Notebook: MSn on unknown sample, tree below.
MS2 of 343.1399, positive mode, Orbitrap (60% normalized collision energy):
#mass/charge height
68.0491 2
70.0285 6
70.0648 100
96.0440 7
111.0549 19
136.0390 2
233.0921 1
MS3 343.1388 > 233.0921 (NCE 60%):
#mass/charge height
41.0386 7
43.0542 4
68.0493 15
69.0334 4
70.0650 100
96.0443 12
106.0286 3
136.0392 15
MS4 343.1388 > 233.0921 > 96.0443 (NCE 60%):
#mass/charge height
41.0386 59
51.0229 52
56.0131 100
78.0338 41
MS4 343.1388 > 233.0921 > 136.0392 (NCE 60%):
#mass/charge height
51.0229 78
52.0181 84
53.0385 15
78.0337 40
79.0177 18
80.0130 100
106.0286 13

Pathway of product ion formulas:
C17H19N4O4+ -(C5H6N2O)-> C12H13N2O3+ -(C7H7NO2)-> C5H6NO+
C17H19N4O4+ -(C5H6N2O)-> C12H13N2O3+ -(C5H7NO)-> C7H6NO2+
By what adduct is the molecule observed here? [M+H]+. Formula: C17H18N4O4. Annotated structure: Cc1nccc(OC2CCN(C(=O)Nc3ccc4c(c3)OCO4)C2)n1. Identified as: N-(2H-1,3-benzodioxol-5-yl)-3-[(2-methylpyrimidin-4-yl)oxy]pyrrolidine-1-carboxamide.
